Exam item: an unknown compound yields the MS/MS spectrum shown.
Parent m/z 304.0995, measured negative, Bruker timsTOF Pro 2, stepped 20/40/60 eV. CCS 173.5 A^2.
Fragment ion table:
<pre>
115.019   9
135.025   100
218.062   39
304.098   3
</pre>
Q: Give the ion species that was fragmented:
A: [M-H]-
Q: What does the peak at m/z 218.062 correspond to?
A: C12H9FNO2-
Q: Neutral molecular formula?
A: C16H16FNO4
Q: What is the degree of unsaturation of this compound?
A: 9
Q: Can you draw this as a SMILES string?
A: CC(CN(C(=O)c1cc2cc(F)ccc2o1)C1CC1)C(=O)O
